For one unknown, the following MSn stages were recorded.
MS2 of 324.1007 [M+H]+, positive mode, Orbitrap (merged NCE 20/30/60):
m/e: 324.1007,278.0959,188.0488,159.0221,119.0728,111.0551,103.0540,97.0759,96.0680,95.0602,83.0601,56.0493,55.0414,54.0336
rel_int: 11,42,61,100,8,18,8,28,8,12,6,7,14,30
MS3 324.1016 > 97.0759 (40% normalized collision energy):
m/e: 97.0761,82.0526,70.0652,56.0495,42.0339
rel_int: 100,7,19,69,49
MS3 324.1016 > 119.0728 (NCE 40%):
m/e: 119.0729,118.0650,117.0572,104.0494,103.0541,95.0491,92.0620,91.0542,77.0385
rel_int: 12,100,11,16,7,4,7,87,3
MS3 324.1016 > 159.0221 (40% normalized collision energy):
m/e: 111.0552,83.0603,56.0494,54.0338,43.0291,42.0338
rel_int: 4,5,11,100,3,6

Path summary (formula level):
C14H18N3O4S+ -(C9H9NO4S)-> C5H9N2+
C14H18N3O4S+ -(C6H9N2O4S)-> C8H9N+
C14H18N3O4S+ -(C9H11NO2)-> C5H7N2O2S+
formula	C14H17N3O4S
smiles	Cc1cnn(C)c1S(=O)(=O)NCC(C(=O)O)c1ccccc1
